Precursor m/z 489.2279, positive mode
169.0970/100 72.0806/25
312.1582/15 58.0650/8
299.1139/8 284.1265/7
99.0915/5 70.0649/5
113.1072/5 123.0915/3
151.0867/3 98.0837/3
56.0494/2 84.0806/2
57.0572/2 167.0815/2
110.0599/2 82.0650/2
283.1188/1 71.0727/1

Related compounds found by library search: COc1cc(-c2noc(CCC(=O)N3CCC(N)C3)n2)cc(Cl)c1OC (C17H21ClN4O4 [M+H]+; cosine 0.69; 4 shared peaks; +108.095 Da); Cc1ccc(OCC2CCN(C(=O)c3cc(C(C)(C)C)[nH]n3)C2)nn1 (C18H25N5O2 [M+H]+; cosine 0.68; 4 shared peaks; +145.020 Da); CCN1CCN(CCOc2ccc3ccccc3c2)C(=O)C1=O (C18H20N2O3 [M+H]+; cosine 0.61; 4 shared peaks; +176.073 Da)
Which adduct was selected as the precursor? [M+H]+
So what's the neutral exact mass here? 488.2206
Q: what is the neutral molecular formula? C23H32N6O4S
Please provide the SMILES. CCCc1nc(C)c2c(=O)nc(-c3cc(S(=O)(=O)N4CCN(CC)CC4)ccc3OCC)[nH]n12
Instrument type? Orbitrap ID-X
Collision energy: NCE 60%
